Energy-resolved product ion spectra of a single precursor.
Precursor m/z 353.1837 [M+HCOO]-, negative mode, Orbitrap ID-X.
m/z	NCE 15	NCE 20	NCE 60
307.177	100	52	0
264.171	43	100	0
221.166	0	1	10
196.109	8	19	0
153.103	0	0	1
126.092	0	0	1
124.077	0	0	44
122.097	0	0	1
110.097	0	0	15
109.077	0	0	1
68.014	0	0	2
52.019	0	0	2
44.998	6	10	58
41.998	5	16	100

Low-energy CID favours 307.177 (C15H23N4O3-), whereas high-energy CID favours 41.998 (CNO-).
- Annotate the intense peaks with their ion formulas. 307.177 C15H23N4O3-; 196.109 C9H14N3O2-; 124.077 C7H10NO-; 41.998 CNO-
- State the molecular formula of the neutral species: C15H24N4O3
- 2D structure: CC(C)(C)n1cc(CNC(=O)NCC2CCC2)c(=O)[nH]c1=O
